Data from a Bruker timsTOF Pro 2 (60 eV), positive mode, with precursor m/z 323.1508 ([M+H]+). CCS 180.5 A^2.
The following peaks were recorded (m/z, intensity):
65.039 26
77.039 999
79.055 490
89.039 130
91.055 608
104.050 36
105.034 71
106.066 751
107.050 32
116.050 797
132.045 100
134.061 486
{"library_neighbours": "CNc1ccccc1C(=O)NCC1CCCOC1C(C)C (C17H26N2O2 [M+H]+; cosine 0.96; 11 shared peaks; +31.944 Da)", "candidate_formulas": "C18H18N4O2 (+1.7 ppm), C18H26OS2 (+3.2 ppm), C11H15FN10O (+6.5 ppm), C12H22F4O5 (+9.9 ppm); 39 CHNOPSFCl formulas within 10 ppm", "formula": "C18H18N4O2", "diagnostic_ions": "105.034 = benzoyl, 77.039 = phenyl", "smiles": "CNc1ccccc1C(=O)N1CCC(Oc2ccc(C#N)cn2)C1"}
